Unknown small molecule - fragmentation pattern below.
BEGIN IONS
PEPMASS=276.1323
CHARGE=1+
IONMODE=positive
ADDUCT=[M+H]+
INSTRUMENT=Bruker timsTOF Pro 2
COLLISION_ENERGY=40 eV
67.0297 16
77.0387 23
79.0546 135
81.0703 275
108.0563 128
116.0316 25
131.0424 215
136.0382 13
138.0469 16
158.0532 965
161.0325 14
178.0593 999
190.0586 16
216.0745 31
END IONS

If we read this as [M+H]+, the neutral should be 276.1323 - 1.0073 = 275.1250 Da.
Formula: C12H16F3N3O, +1.7 ppm, RDBE 5 (one of 16 candidates at 10 ppm).
With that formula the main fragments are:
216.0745 C9H9F3N3+, loss of C3H8O
178.0593 C6H7F3N3+, loss of C6H10O
81.0703 C6H9+, loss of C6H8F3N3O
79.0546 C6H7+, loss of C6H10F3N3O
The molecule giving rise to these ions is Cc1cc(C(F)(F)F)nc(NC2CCC(O)CC2)n1 (C12H16F3N3O).
